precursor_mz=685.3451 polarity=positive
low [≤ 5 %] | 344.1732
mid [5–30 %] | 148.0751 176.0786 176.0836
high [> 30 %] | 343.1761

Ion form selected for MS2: [2M+H]+
Enter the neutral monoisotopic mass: 342.1692
What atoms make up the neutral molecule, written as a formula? C18H22N4O3
Fragmentation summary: 343.1761 C18H23N4O3+, 176.0836 C9H10N3O+, 148.0751 C9H10NO+
Candidate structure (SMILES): COc1ccc(N(C)C(=O)c2ccc(N3CCCC3)nn2)cc1OC
Identity: N-(3,4-dimethoxyphenyl)-N-methyl-6-(pyrrolidin-1-yl)pyridazine-3-carboxamide
Instrument: Bruker timsTOF Pro 2
Collision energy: 20/40/60 eV combined
CCS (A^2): 244.8
